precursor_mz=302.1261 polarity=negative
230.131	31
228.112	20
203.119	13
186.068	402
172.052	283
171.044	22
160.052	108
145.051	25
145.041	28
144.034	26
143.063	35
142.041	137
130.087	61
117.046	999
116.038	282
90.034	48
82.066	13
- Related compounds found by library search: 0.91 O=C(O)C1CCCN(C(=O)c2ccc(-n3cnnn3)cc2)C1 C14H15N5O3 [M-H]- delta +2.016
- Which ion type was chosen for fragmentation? [M-H]-
- Elemental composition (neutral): C14H17N5O3
- Main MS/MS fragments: 130.087 C6H12NO2-, 90.034 C6H4N-
- Proposed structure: O=C(O)C(CC(C)C)NC(=O)c1ccc(-n2cnnn2)cc1
- Instrument: Bruker timsTOF Pro 2
- CE: 40 eV
- CCS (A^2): 178.6
